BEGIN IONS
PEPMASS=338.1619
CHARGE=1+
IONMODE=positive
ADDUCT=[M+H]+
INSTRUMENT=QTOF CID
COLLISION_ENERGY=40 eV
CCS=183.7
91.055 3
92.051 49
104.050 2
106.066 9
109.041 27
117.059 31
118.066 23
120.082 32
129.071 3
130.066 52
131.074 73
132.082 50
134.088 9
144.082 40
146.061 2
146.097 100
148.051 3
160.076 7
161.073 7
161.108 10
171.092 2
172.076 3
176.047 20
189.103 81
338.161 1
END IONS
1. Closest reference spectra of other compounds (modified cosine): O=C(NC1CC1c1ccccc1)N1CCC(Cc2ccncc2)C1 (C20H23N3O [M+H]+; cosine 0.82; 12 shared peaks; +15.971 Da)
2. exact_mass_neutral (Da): 337.1539
3. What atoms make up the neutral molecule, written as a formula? C18H19N5O2
4. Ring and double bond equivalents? 12
5. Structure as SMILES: Cn1ccc(-c2cc(C(=O)N3CCC(c4cccnc4)CC3)no2)n1
6. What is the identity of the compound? 3-{1-[5-(1-methyl-1H-pyrazol-3-yl)-1,2-oxazole-3-carbonyl]piperidin-4-yl}pyridine
